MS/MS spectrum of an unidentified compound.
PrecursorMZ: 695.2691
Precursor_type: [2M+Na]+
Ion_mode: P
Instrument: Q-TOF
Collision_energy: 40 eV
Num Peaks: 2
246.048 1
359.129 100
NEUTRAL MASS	336.1398
PRECURSOR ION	C32H36F4N8NaO4+
FORMULA	C16H18F2N4O2
RDBE	9
GROUPS	amide, methoxy, tertiary amine, benzene ring, pyrrolidine, pyrazole, aryl fluoride
SMILES	COC1CC(C(=O)Nc2cc(-c3cccc(F)c3F)n[nH]2)N(C)C1
